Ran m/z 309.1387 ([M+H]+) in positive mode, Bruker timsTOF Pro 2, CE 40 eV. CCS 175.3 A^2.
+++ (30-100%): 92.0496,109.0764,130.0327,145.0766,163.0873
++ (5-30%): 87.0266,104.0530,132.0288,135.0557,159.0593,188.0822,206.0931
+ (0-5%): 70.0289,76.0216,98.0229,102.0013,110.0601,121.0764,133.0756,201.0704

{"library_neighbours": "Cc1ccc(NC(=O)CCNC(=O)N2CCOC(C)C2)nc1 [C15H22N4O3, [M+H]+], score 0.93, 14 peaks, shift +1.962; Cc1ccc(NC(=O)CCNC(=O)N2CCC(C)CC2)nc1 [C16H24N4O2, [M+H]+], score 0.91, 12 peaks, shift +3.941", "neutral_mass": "308.1307", "formula": "C14H20N4O2S", "smiles": "Cc1ccc(NC(=O)CCNC(=O)N2CCSCC2)nc1"}
